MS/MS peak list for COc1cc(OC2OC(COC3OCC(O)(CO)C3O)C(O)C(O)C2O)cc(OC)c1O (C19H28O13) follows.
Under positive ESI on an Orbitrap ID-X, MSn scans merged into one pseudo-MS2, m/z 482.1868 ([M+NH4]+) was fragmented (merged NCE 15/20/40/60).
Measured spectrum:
65.0386(271) 69.0334(217) 107.0491(210) 111.0441(372) 115.0391(258) 133.0497(306) 139.0391(1000) 171.0656(498) 195.0656(181) 213.0764(194) 249.0760(242) 267.0867(279)
